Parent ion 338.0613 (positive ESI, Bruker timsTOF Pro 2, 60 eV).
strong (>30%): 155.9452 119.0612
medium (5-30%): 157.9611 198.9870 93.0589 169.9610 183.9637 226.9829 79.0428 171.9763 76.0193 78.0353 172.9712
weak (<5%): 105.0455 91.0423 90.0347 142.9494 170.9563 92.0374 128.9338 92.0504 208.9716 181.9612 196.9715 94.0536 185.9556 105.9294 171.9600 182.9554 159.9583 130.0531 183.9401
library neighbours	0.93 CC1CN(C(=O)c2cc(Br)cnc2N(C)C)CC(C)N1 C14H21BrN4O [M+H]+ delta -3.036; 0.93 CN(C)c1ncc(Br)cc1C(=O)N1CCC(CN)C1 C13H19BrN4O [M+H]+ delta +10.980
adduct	[M+H]+
neutral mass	337.0538
formula	C13H16BrN5O
smiles	CCn1cc(NC(=O)c2cc(Br)cnc2N(C)C)cn1
